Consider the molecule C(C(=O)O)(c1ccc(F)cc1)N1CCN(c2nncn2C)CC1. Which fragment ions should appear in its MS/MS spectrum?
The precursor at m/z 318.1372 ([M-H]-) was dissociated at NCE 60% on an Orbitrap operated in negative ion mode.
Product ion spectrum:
**Small peaks [≤ 5 %]** 55.0296; 83.0357; 95.0296; 116.0500
**Mid-size peaks [5–30 %]** 97.0514
**Big peaks [> 30 %]** 134.0405; 136.0561
